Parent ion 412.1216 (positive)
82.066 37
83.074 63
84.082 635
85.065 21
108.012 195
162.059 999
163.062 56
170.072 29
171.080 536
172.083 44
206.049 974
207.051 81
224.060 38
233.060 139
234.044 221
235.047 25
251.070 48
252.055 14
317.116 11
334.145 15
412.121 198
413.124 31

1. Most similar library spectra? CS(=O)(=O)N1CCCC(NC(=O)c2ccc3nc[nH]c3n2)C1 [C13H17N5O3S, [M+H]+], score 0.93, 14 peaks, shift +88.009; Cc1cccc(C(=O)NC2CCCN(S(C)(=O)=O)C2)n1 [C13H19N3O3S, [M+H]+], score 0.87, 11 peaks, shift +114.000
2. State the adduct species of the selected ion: [M+H]+
3. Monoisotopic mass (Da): 411.1132
4. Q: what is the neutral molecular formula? C17H22ClN5O3S
5. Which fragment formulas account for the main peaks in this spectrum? 206.049 C10H9ClN3+, 162.059 C6H12NO2S+, 84.082 C5H10N+
6. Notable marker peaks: 84.082 = tetrahydropyridinium (piperidine type)
7. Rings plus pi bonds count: 9
8. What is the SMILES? Cc1cc(C)n(-c2ccc(Cl)c(C(=O)NC3CCCN(S(C)(=O)=O)C3)n2)n1
9. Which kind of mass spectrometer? Bruker timsTOF Pro 2
10. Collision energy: 40 eV
11. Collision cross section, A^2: 187.5
